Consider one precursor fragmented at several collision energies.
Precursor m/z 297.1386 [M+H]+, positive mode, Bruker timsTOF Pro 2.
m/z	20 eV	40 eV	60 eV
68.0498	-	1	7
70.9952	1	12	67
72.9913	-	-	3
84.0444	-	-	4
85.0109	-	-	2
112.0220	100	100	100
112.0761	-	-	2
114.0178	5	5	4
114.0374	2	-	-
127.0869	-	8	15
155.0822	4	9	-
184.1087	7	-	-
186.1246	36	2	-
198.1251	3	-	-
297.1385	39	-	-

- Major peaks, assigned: 186.1246 C8H16N3O2+, 127.0869 C6H11N2O+, 112.0220 C5H6NS+
- Neutral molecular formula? C13H20N4O2S
- Canonical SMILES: Cc1ncc(CN(C)CCN2C(=O)NC(C)(C)C2=O)s1
